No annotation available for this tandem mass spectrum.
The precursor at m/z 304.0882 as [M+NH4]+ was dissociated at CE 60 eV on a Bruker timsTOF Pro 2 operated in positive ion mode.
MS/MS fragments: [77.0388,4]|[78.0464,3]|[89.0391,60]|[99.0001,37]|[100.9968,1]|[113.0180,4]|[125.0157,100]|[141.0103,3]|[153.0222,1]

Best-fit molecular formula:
C12H15ClN2O2S
Moieties:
nitrile; sulfonamide; benzene ring; aryl chloride
Output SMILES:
CCC(CC#N)NS(=O)(=O)c1ccc(C)cc1Cl
